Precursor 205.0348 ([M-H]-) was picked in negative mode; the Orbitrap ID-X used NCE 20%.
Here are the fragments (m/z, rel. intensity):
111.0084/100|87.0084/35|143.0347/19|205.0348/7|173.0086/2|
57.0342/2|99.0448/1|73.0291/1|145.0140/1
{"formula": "C7H10O7", "class": "Organic acids and derivatives > Carboxylic acids and derivatives > Tricarboxylic acids and derivatives", "np_class": "Fatty acids > Fatty Acids and Conjugates", "groups": "carboxylic acid; ester; alcohol; methoxy", "name": "3-Hydroxy-3-(methoxycarbonyl)pentanedioic acid", "smiles": "COC(=O)C(O)(CC(=O)O)CC(=O)O"}
